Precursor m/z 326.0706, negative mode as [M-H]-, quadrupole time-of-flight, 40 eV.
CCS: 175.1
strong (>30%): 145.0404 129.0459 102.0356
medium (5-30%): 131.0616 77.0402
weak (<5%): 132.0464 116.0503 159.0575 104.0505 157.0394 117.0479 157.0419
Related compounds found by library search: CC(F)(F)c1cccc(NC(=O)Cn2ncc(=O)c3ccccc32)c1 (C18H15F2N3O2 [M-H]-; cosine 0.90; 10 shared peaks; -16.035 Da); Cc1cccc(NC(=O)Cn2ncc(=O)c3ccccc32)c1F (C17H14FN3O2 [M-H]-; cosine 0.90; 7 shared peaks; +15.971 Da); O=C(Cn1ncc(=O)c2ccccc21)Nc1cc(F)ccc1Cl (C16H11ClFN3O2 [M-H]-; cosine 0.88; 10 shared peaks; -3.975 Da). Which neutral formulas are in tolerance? C11H19Cl2F4NO (-0.3 ppm), C17H14ClN3O2 (+1.3 ppm), C13H18N3O3PS (-8.5 ppm), C14H18ClN3O2S (-9.0 ppm); 72 CHNOPSFCl formulas within 10 ppm. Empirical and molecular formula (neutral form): C17H14ClN3O2. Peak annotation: 145.0404 C8H5N2O-, 132.0464 C8H6NO-, 131.0616 C8H7N2-, 129.0459 C8H5N2-, 116.0503 C8H6N-, 102.0356 C7H4N-, 77.0402 C6H5-. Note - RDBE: 12. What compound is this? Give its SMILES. Cc1c(Cl)cccc1NC(=O)Cn1ncc(=O)c2ccccc21.
